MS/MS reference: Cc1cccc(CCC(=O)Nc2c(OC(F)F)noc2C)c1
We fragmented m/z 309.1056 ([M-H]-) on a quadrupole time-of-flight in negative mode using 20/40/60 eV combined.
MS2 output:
+++ > 30 %: 187.0772. ++ 5–30 %: 123.0201,214.0869,309.1054. + ≤ 5 %: 67.0015,259.1096.
CCS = 170.3
